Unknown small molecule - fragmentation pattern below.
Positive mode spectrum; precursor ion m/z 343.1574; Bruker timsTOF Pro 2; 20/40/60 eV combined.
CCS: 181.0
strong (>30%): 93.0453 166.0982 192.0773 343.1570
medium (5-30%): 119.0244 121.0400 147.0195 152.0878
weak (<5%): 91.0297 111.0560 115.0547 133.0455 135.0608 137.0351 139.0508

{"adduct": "[M+H]+", "formula": "C18H19FN4O2", "smiles": "CN(C)C(=O)c1cc(NC(=O)NC2(c3ccccc3F)CC2)ccn1"}
